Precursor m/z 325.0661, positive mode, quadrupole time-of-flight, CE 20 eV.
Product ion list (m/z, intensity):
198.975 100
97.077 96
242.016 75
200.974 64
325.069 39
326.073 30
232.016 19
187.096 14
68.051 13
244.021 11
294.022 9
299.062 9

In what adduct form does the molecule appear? [M+H]+
Parent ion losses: CH5N (methylamine) to 294.022
Neutral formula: C13H17BrN4O
Identify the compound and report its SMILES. COc1ccc(Br)c(CN(C)Cc2cn(C)nn2)c1
